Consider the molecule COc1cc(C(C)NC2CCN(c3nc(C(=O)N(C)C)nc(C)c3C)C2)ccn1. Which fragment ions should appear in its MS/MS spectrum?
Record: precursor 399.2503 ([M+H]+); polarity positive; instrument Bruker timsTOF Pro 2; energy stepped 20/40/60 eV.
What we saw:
strong (>30%): 399.2512 [C21H31N6O2+]
medium (5-30%): 136.0772 [C8H10NO+] 163.0983 [C8H11N4+] 174.1031 [C10H12N3+] 191.1293 [C10H15N4+] 219.1242 [C11H15N4O+] 235.1440 247.1553 [C13H19N4O+] 264.1822 [C13H22N5O+]
weak (<5%): 104.0497 [C7H6N+] 134.0725 [C7H8N3+] 146.0716 [C8H8N3+] 147.0830 148.0852 157.0761 [C10H9N2+] 161.0890 162.0923 [C10H12NO+] 174.0665 [C9H8N3O+] 207.1243 [C10H15N4O+] 326.1975 [C18H24N5O+]
